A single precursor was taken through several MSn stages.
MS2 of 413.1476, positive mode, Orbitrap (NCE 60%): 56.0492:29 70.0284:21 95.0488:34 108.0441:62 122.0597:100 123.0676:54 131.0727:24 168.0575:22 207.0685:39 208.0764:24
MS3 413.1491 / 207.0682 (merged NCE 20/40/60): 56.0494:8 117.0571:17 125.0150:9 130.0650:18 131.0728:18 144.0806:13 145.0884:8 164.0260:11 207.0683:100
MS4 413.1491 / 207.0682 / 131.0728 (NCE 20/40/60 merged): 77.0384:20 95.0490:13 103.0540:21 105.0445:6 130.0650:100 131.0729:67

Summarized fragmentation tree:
C20H22ClN6O2+, minus C9H10N4O2 gives C11H12ClN2+, minus C2H3ClN gives C9H9N+
Question: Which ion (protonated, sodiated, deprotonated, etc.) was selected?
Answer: [M+H]+
Question: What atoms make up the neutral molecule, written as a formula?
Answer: C20H21ClN6O2
Question: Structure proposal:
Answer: C1CN(c2cc(Cl)ccc2C)CCN1C(=O)c1nnn(-c2ccc(OC)cc2)n1
